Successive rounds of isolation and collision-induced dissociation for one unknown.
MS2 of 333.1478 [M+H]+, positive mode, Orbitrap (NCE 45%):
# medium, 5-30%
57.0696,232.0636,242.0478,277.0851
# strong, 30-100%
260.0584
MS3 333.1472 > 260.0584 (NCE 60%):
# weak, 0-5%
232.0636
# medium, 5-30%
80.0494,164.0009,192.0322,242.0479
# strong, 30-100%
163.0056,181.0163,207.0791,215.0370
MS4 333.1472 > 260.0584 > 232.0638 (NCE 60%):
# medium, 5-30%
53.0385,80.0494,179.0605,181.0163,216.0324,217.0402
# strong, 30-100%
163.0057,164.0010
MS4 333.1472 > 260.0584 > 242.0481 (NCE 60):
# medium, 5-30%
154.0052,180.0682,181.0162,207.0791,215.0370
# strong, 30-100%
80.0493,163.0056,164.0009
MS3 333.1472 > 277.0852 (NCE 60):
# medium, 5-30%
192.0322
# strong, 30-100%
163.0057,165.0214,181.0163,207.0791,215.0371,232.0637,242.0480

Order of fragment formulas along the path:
C17H22ClN4O+ -(C4H11N)-> C13H11ClN3O+ -(CO)-> C12H11ClN3+
C17H22ClN4O+ -(C4H11N)-> C13H11ClN3O+ -(H2O)-> C13H9ClN3+
C17H22ClN4O+ -(C4H8)-> C13H14ClN4O+
1. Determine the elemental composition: C17H21ClN4O
2. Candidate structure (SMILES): CC(C)(C)NC(=O)C1CCN(c2cnc3cc(Cl)ccc3n2)C1
3. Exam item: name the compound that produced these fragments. N-tert-butyl-1-(6-chloroquinoxalin-2-yl)pyrrolidine-3-carboxamide
